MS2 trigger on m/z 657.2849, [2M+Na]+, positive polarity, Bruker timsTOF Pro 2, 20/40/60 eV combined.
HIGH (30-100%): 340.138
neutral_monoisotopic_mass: 317.1488
Predicted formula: C15H19N5O3
